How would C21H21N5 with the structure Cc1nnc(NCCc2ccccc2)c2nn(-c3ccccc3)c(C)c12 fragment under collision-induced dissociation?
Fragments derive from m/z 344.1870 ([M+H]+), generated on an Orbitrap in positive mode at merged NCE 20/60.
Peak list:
dominant (30-100%): 105.070 344.187
intermediate (5-30%): 79.054 223.098 225.114 240.124
minor (0-5%): 103.054 135.091 159.066 252.124
